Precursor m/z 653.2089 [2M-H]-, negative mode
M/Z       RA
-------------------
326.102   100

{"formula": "C16H16F3NO3", "rdbe": "8", "instrument": "Bruker timsTOF Pro 2", "collision_energy": "20 eV", "ccs": "233.0"}
